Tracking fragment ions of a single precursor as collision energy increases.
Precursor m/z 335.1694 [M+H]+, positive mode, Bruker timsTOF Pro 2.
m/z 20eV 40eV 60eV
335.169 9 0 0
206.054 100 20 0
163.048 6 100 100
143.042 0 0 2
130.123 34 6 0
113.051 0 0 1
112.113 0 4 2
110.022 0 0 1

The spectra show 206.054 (C7H7F3N3O+) as the strongest signal at low energy, with 163.048 (C6H6F3N2+) taking its place at high energy.
fragments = 206.054 C7H7F3N3O+, 163.048 C6H6F3N2+, 130.123 C7H16NO+
formula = C14H21F3N4O2
smiles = CC1CN(C(=O)NCc2nccn2CC(F)(F)F)CC(C)(C)O1
